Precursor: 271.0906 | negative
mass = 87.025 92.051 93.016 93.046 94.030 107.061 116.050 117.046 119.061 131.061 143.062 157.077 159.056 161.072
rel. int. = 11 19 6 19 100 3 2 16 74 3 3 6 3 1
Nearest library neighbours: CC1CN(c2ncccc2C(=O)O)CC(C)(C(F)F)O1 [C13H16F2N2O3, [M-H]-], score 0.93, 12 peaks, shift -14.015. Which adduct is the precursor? [M-H]-. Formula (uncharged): C12H14F2N2O3. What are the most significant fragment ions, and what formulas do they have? 157.077 C10H9N2-, 119.061 C7H7N2-, 117.046 C7H5N2-, 107.061 C6H7N2-, 94.030 C5H4NO-, 93.046 C5H5N2-, 93.016 C3H3F2O-, 87.025 C4H4FO-. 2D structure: CC1(C(F)F)CN(c2ncccc2C(=O)O)CCO1. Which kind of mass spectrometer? Bruker timsTOF Pro 2. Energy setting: 40 eV. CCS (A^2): 157.0.
